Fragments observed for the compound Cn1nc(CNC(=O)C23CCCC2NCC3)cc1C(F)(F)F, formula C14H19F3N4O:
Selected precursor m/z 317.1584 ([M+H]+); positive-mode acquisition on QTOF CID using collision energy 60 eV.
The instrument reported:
strong (>30%): 82.0657 110.0970
medium (5-30%): 81.0706 93.0705 163.0485
weak (<5%): 77.0395 80.0502 91.0549 108.0809 110.0218
